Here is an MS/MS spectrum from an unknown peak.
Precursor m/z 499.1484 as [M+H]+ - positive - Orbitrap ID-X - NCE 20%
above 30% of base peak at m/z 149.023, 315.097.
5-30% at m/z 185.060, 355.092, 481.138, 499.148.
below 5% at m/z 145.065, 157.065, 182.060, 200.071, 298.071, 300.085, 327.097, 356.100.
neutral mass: 498.1427
precursor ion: C28H23N2O7+
fragments: 481.138 C28H21N2O6+; 315.097 C16H15N2O5+; 149.023 C8H5O3+
neutral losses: H2O (water) to 481.138
formula: C28H22N2O7
rdbe: 19
groups: ester; amide; methoxy; benzene ring
smiles: COc1cc(C=NNC(=O)COc2cccc3ccccc23)ccc1OC(=O)c1ccc2c(c1)OCO2
